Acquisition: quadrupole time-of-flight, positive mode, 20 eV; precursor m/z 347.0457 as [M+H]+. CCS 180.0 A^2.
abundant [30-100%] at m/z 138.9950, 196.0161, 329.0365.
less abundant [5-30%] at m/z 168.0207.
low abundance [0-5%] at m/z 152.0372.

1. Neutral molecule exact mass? 346.0390
2. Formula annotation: C13H15ClN2O5S
3. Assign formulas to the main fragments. 329.0365 C13H14ClN2O4S+, 196.0161 C9H7ClNO2+, 138.9950 C7H4ClO+
4. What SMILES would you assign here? O=C(CNC(=O)c1ccccc1Cl)NC1CS(=O)(=O)CC1O
5. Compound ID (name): 2-[(2-chlorophenyl)formamido]-N-[(3S,4S)-4-hydroxy-1,1-dioxo-1lambda6-thiolan-3-yl]acetamide
